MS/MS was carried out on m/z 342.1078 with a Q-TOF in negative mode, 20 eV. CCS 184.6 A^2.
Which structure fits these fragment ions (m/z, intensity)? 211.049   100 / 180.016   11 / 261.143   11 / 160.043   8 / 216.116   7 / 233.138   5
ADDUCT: [M-H]-
CANDIDATE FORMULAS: C16H20F2NO3P (+0.6 ppm), C12H26ClN3O2S2 (-1.2 ppm), C15H16F3N3O3 (+2.0 ppm), C12H25NO6S2 (+8.0 ppm); 72 CHNOPSFCl formulas within 10 ppm
FORMULA: C15H16F3N3O3
SMILES: COCC(CO)NC(=O)c1ccn(-c2cccc(C(F)(F)F)c2)n1
